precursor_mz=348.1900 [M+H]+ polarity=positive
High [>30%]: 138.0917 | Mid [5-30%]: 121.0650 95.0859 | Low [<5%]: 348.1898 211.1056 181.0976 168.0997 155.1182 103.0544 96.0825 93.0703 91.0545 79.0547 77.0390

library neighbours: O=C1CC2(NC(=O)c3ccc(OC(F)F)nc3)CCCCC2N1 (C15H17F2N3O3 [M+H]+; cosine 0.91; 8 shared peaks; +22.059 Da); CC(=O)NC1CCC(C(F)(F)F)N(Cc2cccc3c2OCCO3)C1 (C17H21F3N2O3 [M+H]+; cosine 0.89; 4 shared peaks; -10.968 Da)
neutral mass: 347.1821
candidate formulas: C16H24F3N3O2 (+1.9 ppm), C9H27FN7O4P (-5.5 ppm), C11H25N9O2S (-7.1 ppm), C14H23F6N3 (+8.9 ppm); 37 CHNOPSFCl formulas within 10 ppm
formula: C16H24F3N3O2
smiles: O=C1CC2(NC(=O)NC(C3CCCC3)C(F)(F)F)CCCCC2N1
instrument: Bruker timsTOF Pro 2
collision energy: stepped 20/40/60 eV
ccs: 184.5
